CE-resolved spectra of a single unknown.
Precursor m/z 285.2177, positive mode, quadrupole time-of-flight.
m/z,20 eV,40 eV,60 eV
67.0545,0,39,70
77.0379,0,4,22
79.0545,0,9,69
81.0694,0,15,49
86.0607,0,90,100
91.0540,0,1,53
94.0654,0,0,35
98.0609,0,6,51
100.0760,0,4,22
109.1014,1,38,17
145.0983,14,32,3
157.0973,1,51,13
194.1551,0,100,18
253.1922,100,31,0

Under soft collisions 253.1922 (C14H25N2O2+) leads; under hard collisions 86.0607 (C4H8NO+) leads.
Adduct: [M+H]+
Fragments: 253.1922 C14H25N2O2+; 194.1551 C12H20NO+; 157.0973 C7H13N2O2+; 145.0983 C6H13N2O2+; 109.1014 C8H13+; 100.0760 C5H10NO+; 98.0609 C5H8NO+; 94.0654 C6H8N+
Formula: C15H28N2O3
Smiles: CNC(=O)C1CN(CC2(OC)CCCCCC2)CCO1
